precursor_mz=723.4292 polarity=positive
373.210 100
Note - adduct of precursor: [2M+Na]+
So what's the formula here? C19H30N2O4
What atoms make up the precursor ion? C38H60N4NaO8+
Determine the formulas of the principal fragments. 373.210 C19H30N2NaO4+
MS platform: Bruker timsTOF Pro 2
Which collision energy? 40 eV
Collision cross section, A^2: 266.8
